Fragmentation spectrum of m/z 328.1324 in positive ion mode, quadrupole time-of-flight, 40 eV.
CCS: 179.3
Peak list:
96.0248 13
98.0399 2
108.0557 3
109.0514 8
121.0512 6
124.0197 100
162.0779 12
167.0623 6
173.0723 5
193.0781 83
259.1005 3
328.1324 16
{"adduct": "[M+H]+", "formula": "C15H14FN7O", "smiles": "O=C(c1ccncc1F)N1CCN(c2cncc3ncnn23)CC1"}
